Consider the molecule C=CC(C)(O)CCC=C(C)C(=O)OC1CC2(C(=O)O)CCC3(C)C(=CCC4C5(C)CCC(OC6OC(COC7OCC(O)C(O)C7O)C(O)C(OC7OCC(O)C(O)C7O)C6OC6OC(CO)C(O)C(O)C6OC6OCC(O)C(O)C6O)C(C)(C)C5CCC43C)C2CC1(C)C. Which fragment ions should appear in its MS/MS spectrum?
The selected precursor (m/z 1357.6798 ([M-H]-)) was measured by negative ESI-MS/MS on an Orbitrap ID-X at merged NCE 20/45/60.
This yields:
+++ (above 30% of base peak): 113.0242 71.0135 85.0291 471.3456 101.0241
++ (5-30%): 89.0241 183.1018 131.0351
